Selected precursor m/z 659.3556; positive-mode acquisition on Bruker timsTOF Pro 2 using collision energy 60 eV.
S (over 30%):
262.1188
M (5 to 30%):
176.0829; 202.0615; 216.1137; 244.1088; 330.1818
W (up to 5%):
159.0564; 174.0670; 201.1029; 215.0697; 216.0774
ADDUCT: [2M+H]+
FORMULA: C18H23N3O3
GROUPS: amide; benzene ring
SMILES: CCC(OC1CCCC1)C(=O)Nc1cccc(-c2nnc(C)o2)c1
